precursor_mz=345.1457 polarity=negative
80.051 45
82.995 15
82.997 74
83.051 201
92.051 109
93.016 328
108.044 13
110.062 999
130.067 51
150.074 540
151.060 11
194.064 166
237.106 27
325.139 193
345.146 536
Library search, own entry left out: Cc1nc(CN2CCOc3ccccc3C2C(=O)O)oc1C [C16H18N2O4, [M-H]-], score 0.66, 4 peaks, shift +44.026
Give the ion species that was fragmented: [M-H]-
Which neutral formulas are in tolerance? C16H24F2N2O2S (+0.9 ppm), C9H24F2N8S2 (-1.1 ppm), C13H22F4N2O4 (+4.1 ppm), C18H31ClS2 (-7.5 ppm); 68 CHNOPSFCl formulas within 10 ppm
Composition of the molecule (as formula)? C16H24F2N2O2S
Identify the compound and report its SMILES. CC(C)CC(NC(=O)N1CCOC(C)(C(F)F)C1)c1cccs1
MS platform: Bruker timsTOF Pro 2
CE: 20/40/60 eV combined
CCS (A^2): 180.6
